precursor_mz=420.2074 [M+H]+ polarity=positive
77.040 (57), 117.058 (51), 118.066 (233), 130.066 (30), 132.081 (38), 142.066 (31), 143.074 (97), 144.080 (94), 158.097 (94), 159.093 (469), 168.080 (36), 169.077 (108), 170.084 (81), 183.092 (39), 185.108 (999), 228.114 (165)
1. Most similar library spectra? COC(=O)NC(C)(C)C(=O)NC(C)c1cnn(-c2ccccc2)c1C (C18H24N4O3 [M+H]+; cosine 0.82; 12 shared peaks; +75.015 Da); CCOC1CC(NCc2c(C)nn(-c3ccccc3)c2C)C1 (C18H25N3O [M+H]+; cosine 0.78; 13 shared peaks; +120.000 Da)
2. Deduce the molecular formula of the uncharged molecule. C20H29N5O3S
3. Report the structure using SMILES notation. CCS(=O)(=O)N1CCC(NC(=O)NC(C)c2cnn(-c3ccccc3)c2C)CC1
4. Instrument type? Bruker timsTOF Pro 2
5. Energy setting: 60 eV
6. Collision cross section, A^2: 193.9
